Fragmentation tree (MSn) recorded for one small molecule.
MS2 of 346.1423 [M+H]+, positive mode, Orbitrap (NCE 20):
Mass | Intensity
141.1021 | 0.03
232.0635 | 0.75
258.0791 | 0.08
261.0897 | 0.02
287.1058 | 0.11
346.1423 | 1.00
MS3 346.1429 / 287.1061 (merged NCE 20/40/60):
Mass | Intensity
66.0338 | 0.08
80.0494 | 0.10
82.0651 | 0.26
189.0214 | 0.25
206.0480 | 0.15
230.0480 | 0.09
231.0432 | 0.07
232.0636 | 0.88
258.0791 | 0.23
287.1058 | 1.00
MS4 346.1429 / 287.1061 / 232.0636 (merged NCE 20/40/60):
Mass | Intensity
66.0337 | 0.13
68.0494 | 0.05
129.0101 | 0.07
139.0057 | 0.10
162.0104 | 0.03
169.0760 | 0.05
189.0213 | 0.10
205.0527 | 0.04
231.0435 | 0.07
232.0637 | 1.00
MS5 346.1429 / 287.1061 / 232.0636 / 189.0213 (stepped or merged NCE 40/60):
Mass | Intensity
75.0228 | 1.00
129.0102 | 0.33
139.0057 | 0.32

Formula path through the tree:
C17H21ClN5O+, minus C2H5NO gives C15H16ClN4+, minus C3H5N gives C12H11ClN3+, minus C2H5N gives C10H6ClN2+
FORMULA: C17H20ClN5O
SMILES: CNC(=O)CN1CCN(c2ccc(-c3ccccc3Cl)nn2)CC1
